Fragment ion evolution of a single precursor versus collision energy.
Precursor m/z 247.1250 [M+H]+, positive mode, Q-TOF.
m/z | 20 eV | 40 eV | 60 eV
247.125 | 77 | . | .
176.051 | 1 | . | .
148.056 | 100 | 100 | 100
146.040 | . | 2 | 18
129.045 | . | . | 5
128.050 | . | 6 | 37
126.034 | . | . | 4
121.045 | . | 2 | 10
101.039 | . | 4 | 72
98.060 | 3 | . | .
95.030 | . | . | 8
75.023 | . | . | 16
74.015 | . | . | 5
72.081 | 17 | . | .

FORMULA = C14H15FN2O
NAME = 2-(6-fluoro-1H-indol-3-yl)-1-(3-methylazetidin-1-yl)ethan-1-one
SMILES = CC1CN(C(=O)Cc2c[nH]c3cc(F)ccc23)C1
